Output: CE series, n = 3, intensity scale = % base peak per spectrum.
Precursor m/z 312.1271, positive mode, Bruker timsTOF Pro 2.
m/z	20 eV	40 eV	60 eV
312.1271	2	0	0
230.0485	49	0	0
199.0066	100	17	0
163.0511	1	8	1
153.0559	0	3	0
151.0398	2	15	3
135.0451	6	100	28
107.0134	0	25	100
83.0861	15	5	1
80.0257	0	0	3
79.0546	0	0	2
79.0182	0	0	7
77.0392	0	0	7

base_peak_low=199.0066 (C8H7O4S+); base_peak_high=107.0134 (C6H3O2+)
Question: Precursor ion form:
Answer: [M+H]+
Question: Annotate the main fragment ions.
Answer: 230.0485 C9H12NO4S+; 199.0066 C8H7O4S+; 135.0451 C8H7O2+; 107.0134 C6H3O2+; 83.0861 C6H11+
Question: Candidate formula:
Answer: C15H21NO4S
Question: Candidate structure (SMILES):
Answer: CN(C1CC(C)(C)C1)S(=O)(=O)c1ccc2c(c1)OCCO2
Question: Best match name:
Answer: N-(3,3-dimethylcyclobutyl)-N-methyl-2,3-dihydro-1,4-benzodioxine-6-sulfonamide
